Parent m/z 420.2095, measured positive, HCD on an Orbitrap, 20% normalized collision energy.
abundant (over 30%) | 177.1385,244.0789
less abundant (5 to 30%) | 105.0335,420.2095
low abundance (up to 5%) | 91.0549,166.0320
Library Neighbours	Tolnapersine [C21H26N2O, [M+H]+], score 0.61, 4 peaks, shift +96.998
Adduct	[M+H]+
Formula	C25H29N3OS
Precursor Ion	C25H30N3OS+
Fragments	244.0789 C14H14NOS+; 177.1385 C11H17N2+; 105.0335 C7H5O+
Smiles	CCc1cc(CN2CCN(Cc3ccccc3)CC2)c(NC(=O)c2ccccc2)s1
